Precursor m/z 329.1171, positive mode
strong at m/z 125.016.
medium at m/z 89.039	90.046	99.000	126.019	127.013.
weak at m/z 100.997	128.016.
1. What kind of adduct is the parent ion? [M+H]+
2. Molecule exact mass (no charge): 328.1091
3. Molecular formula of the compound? C17H17ClN4O
4. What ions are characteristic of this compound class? 125.016 = chlorobenzyl
5. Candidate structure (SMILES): C1(C)CC(C#N)(C(=O)Nc2cnn(Cc3ccc(Cl)cc3)c2)C1
6. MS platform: Bruker timsTOF Pro 2
7. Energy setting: 60 eV
8. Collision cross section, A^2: 190.3
